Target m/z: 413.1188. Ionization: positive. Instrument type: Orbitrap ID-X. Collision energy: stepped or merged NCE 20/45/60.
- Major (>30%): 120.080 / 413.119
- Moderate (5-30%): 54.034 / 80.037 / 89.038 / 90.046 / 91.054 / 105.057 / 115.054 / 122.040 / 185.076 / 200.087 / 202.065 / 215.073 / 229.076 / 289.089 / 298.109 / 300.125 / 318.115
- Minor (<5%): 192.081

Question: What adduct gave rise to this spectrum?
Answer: [M+H]+
Question: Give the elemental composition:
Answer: C19H17FN6O2S
Question: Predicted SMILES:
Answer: CNS(=O)(=O)c1ccc(CNc2ccc3nnc(-c4ccccc4F)n3n2)cc1
